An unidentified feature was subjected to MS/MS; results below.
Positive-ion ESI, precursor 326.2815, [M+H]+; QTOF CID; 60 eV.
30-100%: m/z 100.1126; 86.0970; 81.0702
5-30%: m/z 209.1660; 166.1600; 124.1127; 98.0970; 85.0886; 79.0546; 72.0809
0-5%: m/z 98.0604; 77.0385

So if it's [M+H]+, the molecule itself is 326.2815 - 1.0073 = 325.2742 Da.
4 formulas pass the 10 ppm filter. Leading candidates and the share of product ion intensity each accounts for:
C18H35N3O2 +4.0 ppm, 97%
C13H33F2N7 -7.2 ppm, 60%
C23H35N -8.4 ppm, 86%
C11H32FN9O +8.7 ppm, 70%
m/z 209.1660 fits C18H35N3O2 (as C12H21N2O+) and rules out C23H35N.
Given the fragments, C18H35N3O2 is the most plausible formula (+4.0 ppm; RDBE 3).
Product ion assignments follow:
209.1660 C12H21N2O+, loss of C6H15NO
124.1127 C8H14N+, loss of C10H22N2O2
100.1126 C6H14N+, loss of C12H22N2O2
98.0970 C6H12N+, loss of C12H24N2O2
86.0970 C5H12N+, loss of C13H24N2O2
85.0886 C5H11N+, loss of C13H25N2O2
81.0702 C6H9+, loss of C12H27N3O2
79.0546 C6H7+, loss of C12H29N3O2
72.0809 C4H10N+, loss of C14H26N2O2
Putative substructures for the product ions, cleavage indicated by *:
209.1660 *C(=O)NC1CCC(N2CCCCC2)CC1
100.1126 *N(CC)CC(*)(C)C
86.0970 *N1CCCCC1
85.0886 *N1CCCCC1
Top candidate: 3-ethyl-3-(2-hydroxy-2-methylpropyl)-1-[4-(piperidin-1-yl)cyclohexyl]urea, C18H35N3O2, SMILES CCN(CC(C)(C)O)C(=O)NC1CCC(N2CCCCC2)CC1
